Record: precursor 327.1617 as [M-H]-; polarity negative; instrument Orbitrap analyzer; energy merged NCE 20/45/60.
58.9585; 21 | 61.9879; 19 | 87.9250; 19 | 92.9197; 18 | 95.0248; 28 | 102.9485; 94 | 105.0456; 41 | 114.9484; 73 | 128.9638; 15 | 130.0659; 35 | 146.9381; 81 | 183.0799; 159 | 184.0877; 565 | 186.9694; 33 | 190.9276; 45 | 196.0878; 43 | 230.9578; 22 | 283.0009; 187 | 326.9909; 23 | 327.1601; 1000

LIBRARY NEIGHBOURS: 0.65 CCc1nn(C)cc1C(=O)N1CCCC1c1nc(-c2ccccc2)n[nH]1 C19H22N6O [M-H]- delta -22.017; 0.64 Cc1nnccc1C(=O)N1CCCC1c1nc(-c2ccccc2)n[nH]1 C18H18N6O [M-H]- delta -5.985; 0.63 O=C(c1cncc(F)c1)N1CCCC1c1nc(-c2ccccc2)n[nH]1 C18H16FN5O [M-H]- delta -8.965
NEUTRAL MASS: 328.1688
CANDIDATE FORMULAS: C21H20N4 (+0.5 ppm), C11H29N4O3PS (-2.5 ppm), C12H29ClN4O2S (-3.0 ppm), C20H24O4 (+4.6 ppm), C15H30F2OS2 (-5.0 ppm); 20 CHNOPSFCl formulas within 5 ppm
FORMULA: C21H20N4
FRAGMENTS: 196.0878 C12H10N3-; 184.0877 C11H10N3-; 183.0799 C11H9N3-; 130.0659 C9H8N-; 105.0456 C6H5N2-
CLASS: Tryptamines and derivatives
GROUPS: aniline nitrogen; benzene ring; pyridine; indole
NAME: Serdemetan
SMILES: c1ccc2c(CCNc3ccc(Nc4ccncc4)cc3)c[nH]c2c1
